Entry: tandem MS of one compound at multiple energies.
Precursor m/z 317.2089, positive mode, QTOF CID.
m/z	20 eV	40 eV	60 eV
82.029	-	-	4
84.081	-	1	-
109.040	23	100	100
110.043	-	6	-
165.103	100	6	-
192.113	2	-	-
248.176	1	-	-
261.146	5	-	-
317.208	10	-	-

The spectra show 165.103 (C9H13N2O+) as the strongest signal at low energy, with 109.040 (C5H5N2O+) taking its place at high energy.
Adduct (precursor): [M+H]+. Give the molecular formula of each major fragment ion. 165.103 C9H13N2O+; 109.040 C5H5N2O+. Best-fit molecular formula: C16H24N6O. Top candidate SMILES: Cc1nn(C(C)(C)C)cc1C(=O)N1CCCC(n2ccnn2)C1. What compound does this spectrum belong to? 1-(1-tert-butyl-3-methyl-1H-pyrazole-4-carbonyl)-3-(1H-1,2,3-triazol-1-yl)piperidine.
